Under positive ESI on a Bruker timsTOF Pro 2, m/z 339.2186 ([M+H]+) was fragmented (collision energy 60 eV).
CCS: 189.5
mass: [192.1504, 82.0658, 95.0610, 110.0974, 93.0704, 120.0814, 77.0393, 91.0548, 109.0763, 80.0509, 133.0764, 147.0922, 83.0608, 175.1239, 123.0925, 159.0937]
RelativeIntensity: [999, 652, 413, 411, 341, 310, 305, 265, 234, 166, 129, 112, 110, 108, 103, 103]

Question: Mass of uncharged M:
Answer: 338.2107
Question: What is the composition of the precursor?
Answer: C20H27N4O+
Question: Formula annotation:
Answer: C20H26N4O
Question: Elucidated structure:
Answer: Cc1ccc(NC(=O)N2C3CCC2CC(c2ccnn2C)C3)c(C)c1
Question: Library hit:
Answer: N-(2,4-dimethylphenyl)-3-(1-methyl-1H-pyrazol-5-yl)-8-azabicyclo[3.2.1]octane-8-carboxamide
